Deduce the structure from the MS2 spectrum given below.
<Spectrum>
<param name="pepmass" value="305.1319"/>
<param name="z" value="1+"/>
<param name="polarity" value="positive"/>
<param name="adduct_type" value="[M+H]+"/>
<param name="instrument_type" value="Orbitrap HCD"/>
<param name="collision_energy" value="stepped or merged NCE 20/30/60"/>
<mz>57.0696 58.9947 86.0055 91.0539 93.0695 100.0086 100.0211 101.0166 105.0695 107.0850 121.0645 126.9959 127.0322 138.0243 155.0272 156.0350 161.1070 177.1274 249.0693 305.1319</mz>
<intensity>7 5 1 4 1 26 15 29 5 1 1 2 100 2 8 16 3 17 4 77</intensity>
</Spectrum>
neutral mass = 304.1245
precursor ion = C16H21N2O2S+
diagnostic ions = 57.0696 = butyl cation
formula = C16H20N2O2S
rdbe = 8
smiles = CC(Oc1ccc(C(C)(C)C)cc1)C(=O)Nc1nccs1
